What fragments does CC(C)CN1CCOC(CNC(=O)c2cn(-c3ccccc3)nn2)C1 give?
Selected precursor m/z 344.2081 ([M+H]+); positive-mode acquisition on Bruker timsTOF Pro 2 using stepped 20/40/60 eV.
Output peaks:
116.0503 10.4
118.0660 8.9
144.0454 35.4
147.0925 8.7 C9H11N2+
154.1236 22.9 C9H16NO+
156.1394 17.0 C9H18NO+
175.0876 26.6
344.2090 100.0 C18H26N5O2+
Collision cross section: 193.9
